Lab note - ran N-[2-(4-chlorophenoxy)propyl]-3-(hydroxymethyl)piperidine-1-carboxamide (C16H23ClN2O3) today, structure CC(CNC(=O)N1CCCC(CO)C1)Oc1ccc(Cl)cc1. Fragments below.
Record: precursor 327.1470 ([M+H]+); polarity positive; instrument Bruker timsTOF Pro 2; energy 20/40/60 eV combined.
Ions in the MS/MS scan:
142.087 100
327.148 84
98.097 29
116.108 25
199.145 24
88.040 22
186.069 13
81.070 12
79.054 7
124.076 5
96.081 3
CCS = 178.5
